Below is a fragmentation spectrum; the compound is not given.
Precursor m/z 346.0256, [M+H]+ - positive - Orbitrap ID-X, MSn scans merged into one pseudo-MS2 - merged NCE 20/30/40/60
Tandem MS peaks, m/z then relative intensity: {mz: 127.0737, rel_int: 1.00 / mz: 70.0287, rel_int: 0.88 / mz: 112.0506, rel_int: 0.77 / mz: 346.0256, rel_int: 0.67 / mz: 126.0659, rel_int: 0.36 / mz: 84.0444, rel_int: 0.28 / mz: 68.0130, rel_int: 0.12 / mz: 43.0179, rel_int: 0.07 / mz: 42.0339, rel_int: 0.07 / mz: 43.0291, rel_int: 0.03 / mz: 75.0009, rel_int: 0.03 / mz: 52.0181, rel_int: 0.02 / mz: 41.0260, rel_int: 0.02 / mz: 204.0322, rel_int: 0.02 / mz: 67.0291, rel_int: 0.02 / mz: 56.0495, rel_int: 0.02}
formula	C12H12ClN3O5S
smiles	COc1cc(NS(=O)(=O)c2ccc(C(=O)O)c(Cl)c2)nn1C
